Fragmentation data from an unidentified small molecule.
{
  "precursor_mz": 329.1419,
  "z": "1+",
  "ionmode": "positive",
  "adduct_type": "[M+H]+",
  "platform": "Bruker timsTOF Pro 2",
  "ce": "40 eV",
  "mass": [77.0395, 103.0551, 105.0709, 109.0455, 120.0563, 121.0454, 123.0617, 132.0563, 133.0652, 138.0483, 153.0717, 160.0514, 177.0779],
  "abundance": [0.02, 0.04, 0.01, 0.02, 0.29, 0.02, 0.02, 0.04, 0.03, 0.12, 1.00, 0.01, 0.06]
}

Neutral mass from [M+H]+: 329.1419 - 1.0073 = 328.1346 Da.
Formula: C17H17FN4O2, +3.3 ppm, RDBE 11 (one of 51 candidates at 10 ppm).
Explained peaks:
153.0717 C9H10FO+, loss of C8H8N4O
133.0652 C9H9O+, loss of C8H9FN4O
Each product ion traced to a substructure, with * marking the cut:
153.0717 *C(C)c1ccc(OC)c(F)c1
133.0652 *c1cc(C(*)C)ccc1OC
This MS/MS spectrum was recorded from c1c(C(C)NC(=O)Cn2nnc3ccccc32)ccc(OC)c1F, which has the formula C17H17FN4O2.
